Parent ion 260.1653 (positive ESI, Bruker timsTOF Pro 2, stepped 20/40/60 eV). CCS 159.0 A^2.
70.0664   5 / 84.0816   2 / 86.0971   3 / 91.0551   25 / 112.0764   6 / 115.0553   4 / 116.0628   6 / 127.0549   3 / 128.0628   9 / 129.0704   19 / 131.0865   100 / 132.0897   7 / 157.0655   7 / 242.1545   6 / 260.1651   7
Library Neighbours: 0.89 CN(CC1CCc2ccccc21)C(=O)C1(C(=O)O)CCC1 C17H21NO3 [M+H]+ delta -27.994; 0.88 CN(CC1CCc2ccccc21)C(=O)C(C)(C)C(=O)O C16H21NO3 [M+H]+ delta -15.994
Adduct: [M+H]+
Formula: C16H21NO2
Fragments: 157.0655 C11H9O+, 131.0865 C10H11+, 129.0704 C10H9+, 128.0628 C10H8+, 91.0551 C7H7+
Smiles: C=CCCCNC(=O)C1(O)CCc2ccccc2C1
Name: 2-hydroxy-N-(pent-4-en-1-yl)-1,2,3,4-tetrahydronaphthalene-2-carboxamide
